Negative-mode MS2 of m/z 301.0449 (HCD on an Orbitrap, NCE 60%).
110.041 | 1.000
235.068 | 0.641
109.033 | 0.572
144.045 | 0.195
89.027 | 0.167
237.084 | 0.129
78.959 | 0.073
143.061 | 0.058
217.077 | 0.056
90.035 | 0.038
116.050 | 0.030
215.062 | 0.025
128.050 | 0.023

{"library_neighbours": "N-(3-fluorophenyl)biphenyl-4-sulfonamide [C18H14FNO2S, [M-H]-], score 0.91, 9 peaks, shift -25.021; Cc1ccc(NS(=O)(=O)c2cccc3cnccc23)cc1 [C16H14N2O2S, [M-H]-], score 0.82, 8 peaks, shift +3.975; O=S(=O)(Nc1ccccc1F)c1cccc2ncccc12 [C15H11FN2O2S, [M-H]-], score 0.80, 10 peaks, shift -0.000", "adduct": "[M-H]-", "formula": "C15H11FN2O2S", "fragments": "110.041 C6H5FN-; 90.035 C6H4N-; 89.027 C6H3N-", "smiles": "c1c(F)cccc1NS(=O)(=O)c1ccc2ncccc2c1"}
